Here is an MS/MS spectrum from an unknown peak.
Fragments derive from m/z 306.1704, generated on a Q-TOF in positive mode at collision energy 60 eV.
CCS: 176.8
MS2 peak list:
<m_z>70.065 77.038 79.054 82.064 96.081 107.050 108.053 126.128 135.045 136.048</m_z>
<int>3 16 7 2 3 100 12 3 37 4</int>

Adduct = [M+H]+
Formula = C17H23NO4
Smiles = CC1(C)CN(C(=O)Cc2ccc(C(=O)O)cc2)CC(C)(C)O1
